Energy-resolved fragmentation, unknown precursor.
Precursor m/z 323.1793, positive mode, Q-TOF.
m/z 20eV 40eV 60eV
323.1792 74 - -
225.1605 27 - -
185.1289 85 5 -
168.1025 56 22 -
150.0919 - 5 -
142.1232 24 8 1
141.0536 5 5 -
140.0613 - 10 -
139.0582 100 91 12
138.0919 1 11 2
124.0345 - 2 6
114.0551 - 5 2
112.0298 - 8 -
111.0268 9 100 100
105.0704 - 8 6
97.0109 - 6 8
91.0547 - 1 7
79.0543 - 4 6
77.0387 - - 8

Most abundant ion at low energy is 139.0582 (C8H11S+); at high energy it is 111.0268 (C6H7S+).
Adduct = [M+H]+
Fragments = 225.1605 C12H21N2O2+; 185.1289 C9H17N2O2+; 168.1025 C9H14NO2+; 142.1232 C8H16NO+; 139.0582 C8H11S+; 138.0919 C8H12NO+; 111.0268 C6H7S+
Formula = C17H26N2O2S
Smiles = C(CC)(NC(=O)N1CCC2(CCCOC2)C1)c1csc(C)c1
